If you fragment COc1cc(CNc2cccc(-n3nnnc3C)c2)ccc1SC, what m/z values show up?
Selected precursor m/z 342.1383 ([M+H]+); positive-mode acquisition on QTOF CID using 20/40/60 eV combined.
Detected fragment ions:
strong (>30%): 167.0534 [C9H11OS+]
medium (5-30%): 91.0546 [C7H7+] 107.0496 [C7H7O+] 151.0221 [C8H7OS+] 152.0297 160.0877 169.0501 [C9H5N4+] 342.1384 [C17H20N5OS+]
weak (<5%): 119.0510 123.0269 [C7H7S+] 124.0343 [C7H8S+] 132.0689 135.0270 [C8H7S+] 299.1217
CCS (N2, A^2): 178.7
